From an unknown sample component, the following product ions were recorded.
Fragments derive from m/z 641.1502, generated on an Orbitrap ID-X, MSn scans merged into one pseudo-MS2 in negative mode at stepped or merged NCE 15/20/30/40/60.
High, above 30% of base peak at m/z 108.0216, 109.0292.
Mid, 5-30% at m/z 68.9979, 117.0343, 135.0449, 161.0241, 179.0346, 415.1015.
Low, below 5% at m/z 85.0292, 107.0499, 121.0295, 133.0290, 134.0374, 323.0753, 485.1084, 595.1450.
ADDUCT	[M+HCOO]-
FRAGMENTS	161.0241 C9H5O3-; 109.0292 C6H5O2-; 108.0216 C6H4O2-
FORMULA	C30H28O13
RDBE	17
CLASS	Lipids and lipid-like molecules > Saccharolipids
SMILES	O=C1C=CC(O)(C=CC(=O)OCC2OC(Oc3ccc(O)cc3)C(O)C(OC(=O)C=CC3(O)C=CC(=O)C=C3)C2O)C=C1
